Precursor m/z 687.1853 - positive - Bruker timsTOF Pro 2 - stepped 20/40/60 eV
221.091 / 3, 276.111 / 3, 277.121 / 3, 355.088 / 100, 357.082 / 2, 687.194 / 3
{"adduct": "[2M+Na]+", "neutral_mass": "332.0977", "formula": "C12H20N4O3S2"}
